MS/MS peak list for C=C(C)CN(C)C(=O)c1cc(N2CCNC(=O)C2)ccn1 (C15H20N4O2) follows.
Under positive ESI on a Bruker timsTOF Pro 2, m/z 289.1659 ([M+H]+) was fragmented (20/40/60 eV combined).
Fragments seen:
289.1661  100% = C15H21N4O2+
176.0825  45% = C9H10N3O+
148.0868  8% = C8H10N3+
217.1090  7% = C11H13N4O+
194.0933  4%
146.0714  3% = C8H8N3+
119.0606  3% = C7H7N2+
204.0769  2% = C10H10N3O2+
CCS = 167.2
